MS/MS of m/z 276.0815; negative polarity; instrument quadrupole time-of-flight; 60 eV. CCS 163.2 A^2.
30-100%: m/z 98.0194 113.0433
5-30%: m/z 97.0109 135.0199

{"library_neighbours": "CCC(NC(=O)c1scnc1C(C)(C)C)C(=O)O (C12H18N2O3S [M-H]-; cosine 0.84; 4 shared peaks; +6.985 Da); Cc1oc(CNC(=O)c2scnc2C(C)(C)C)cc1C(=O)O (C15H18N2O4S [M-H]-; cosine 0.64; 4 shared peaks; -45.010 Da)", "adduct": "[M-H]-", "candidate_formulas": "C13H15N3O2S (+1.0 ppm), C21H11N (-1.3 ppm), C9H15N3O7 (-8.0 ppm), C6H15F3N5O2P (-10.0 ppm); 32 CHNOPSFCl formulas within 10 ppm", "formula": "C13H15N3O2S", "fragments": "135.0199 C6H3N2O2-", "rdbe": "8", "smiles": "CC(C)(C)c1ncsc1C(=O)Nc1ncccc1O", "name": "4-tert-butyl-N-(3-hydroxypyridin-2-yl)-1,3-thiazole-5-carboxamide"}
